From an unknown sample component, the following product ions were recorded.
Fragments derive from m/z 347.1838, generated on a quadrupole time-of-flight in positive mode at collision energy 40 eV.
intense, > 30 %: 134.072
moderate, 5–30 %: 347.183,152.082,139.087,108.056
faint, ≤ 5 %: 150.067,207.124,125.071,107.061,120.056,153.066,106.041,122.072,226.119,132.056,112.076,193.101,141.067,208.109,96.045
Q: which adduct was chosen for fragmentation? [M+H]+. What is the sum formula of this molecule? C16H22N6O3. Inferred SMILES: Cn1c(=O)cc(CN2CCOC(CNc3cccnn3)C2)n(C)c1=O.
